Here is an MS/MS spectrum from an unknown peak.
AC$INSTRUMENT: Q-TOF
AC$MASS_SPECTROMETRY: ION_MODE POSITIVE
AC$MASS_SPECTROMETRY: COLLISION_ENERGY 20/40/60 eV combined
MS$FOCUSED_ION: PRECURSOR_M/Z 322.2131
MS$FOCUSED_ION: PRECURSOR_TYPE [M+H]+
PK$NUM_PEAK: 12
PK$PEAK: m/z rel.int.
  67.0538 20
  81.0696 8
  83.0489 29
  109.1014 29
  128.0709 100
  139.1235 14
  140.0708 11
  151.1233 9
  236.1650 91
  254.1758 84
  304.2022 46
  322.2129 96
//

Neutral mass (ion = [M+H]+): 322.2131 - 1.0073 = 321.2058 Da.
A 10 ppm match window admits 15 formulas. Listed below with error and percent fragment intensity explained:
C10H27N9OS -0.3 ppm, 52%
C17H27N3O3 +1.8 ppm, 87%
C12H28ClN7O +4.5 ppm, 41%
C11H28N7O2P +5.0 ppm, 68%
C10H24FN9O2 +6.6 ppm, 58%
The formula C17H27N3O3 best accounts for the observed fragments, at +1.8 ppm and RDBE 6.
Peak-by-peak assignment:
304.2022 C17H26N3O2+, loss of water (H2O)
254.1758 C14H24NO3+, loss of C3H4N2
236.1650 C14H22NO2+, loss of C3H6N2O
128.0709 C6H10NO2+, loss of C11H18N2O
109.1014 C8H13+, loss of C9H15N3O3
Bond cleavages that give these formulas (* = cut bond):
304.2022 *C1(CNC(=O)C2OCCC2Cn2ccnc2)CCCCCC1
254.1758 *CC1CCOC1C(=O)NCC1(O)CCCCCC1
236.1650 *CC1CCOC1C(=O)NCC1(*)CCCCCC1
109.1014 *CC1(*)CCCCCC1
These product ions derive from O=C(NCC1(O)CCCCCC1)C1OCCC1Cn1ccnc1, molecular formula C17H27N3O3.
